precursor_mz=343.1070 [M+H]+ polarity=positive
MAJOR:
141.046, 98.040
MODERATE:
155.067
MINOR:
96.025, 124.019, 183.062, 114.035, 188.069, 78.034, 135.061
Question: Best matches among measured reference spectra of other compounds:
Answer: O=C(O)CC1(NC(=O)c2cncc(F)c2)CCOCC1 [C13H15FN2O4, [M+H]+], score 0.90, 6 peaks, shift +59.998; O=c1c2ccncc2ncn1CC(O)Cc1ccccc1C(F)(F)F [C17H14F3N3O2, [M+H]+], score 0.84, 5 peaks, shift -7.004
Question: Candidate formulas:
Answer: C16H14F4N2O2 (+1.7 ppm), C11H17F3N4O3S (+6.9 ppm), C20H19ClO3 (-7.4 ppm), C22H12F2N2 (+8.4 ppm); 89 CHNOPSFCl formulas within 10 ppm
Question: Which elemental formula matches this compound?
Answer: C16H14F4N2O2
Question: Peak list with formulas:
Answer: 155.067 C9H9F2+; 141.046 C6H6FN2O+; 124.019 C6H3FNO+; 98.040 C5H5FN+; 96.025 C5H3FN+
Question: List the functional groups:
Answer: amide; alcohol; benzene ring; pyridine; trifluoromethyl; aryl fluoride
Question: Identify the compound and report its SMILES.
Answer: CC(CO)(NC(=O)c1cncc(F)c1)c1cccc(C(F)(F)F)c1
Question: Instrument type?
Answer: Bruker timsTOF Pro 2
Question: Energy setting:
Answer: 40 eV
Question: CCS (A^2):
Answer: 181.1
